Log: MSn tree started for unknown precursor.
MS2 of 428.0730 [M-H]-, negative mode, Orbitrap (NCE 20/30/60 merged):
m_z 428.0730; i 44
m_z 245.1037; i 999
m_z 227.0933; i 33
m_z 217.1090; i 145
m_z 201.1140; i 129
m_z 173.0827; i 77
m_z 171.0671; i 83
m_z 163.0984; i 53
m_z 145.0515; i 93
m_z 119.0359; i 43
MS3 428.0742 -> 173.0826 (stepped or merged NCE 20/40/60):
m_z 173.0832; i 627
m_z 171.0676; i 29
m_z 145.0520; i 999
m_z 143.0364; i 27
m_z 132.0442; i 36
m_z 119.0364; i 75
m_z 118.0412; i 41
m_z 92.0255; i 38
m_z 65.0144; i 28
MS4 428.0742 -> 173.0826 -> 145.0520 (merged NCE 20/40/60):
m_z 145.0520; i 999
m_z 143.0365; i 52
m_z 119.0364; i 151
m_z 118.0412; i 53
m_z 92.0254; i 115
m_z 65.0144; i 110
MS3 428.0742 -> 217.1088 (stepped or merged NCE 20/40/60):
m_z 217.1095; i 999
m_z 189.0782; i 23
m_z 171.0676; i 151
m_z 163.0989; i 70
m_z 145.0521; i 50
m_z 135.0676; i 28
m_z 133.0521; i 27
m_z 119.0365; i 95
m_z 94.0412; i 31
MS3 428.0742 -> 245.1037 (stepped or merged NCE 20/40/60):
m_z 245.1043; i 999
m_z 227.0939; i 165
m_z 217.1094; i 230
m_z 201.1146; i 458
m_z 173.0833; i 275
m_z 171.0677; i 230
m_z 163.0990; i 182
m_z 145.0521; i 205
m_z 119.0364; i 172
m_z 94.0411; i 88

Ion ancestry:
C19H19BrN5O2- -(C10H10BrNO2)-> C9H9N4- -(C2H4)-> C7H5N4-
C19H19BrN5O2- -(C8H6BrNO)-> C11H13N4O-
C19H19BrN5O2- -(C7H6BrN)-> C12H13N4O2-
Question: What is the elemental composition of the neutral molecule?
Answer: C19H20BrN5O2
Question: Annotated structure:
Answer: O=C(Nc1cncnc1N1CCCC1)C1CC(=O)N(c2cccc(Br)c2)C1
